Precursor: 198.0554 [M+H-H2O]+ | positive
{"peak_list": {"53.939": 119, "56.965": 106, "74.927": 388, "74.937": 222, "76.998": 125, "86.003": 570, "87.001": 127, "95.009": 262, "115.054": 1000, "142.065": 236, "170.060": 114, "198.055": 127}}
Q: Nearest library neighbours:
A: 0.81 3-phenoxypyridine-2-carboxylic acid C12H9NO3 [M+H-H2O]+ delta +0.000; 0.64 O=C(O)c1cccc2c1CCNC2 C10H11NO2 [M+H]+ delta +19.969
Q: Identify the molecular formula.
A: C12H9NO3
Q: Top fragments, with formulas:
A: 170.060 C11H8NO+; 142.065 C10H8N+
Q: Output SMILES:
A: O=C(O)c1ccncc1Oc1ccccc1
Q: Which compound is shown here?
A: 3-phenoxypyridine-4-carboxylic acid
Q: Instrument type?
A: Orbitrap ID-X
Q: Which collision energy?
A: 60% (normalized)
